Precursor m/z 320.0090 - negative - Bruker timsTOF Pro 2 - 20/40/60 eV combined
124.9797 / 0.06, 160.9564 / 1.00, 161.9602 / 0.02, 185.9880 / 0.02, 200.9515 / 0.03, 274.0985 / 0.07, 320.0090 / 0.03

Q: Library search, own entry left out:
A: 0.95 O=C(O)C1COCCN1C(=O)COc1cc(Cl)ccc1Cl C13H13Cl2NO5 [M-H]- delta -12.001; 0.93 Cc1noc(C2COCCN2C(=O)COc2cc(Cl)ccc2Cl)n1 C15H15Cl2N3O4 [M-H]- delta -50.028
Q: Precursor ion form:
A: [M-H]-
Q: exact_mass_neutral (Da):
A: 321.0171
Q: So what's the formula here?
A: C12H13Cl2NO5
Q: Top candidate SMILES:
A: Clc1cc(Cl)ccc1OCC(=O)NC(COC)C(=O)O
Q: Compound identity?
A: 2-[2-(2,4-dichlorophenoxy)acetamido]-3-methoxypropanoic acid
